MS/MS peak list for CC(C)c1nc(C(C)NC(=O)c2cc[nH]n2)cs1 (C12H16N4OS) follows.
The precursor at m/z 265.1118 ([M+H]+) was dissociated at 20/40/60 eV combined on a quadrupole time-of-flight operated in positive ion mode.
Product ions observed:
|Mass|rel_int|
|:---|:---|
|85.0111|4|
|95.0244|2|
|112.0222|2|
|138.0380|24|
|139.0456|25|
|154.0698|100|
|265.1127|3|
CCS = 158.7
